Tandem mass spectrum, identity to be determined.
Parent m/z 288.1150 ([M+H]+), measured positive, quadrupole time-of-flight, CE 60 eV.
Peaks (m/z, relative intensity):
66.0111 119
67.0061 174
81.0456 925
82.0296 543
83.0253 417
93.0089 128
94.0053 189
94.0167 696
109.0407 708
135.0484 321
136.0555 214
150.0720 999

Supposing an [M+H]+ ion, M works out to 288.1150 - 1.0073 = 287.1077 Da.
Mass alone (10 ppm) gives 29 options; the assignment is C15H14FN3O2, error +2.5 ppm, RDBE 10.
Diagnostic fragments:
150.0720 C9H9FN+, loss of C6H6N2O2
136.0555 C8H7FN+, loss of C7H8N2O2
135.0484 C8H6FN+, loss of C7H9N2O2
94.0167 C4H2N2O+, loss of C11H13FNO
Product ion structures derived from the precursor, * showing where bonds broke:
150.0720 *N1CCCc2cc(F)ccc21
94.0167 *Oc1ccc(*)nn1
Spectrum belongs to 6-fluoro-1-(6-methoxypyridazine-3-carbonyl)-1,2,3,4-tetrahydroquinoline (C15H14FN3O2); structure given as C(=O)(c1ccc(OC)nn1)N1CCCc2cc(F)ccc21.
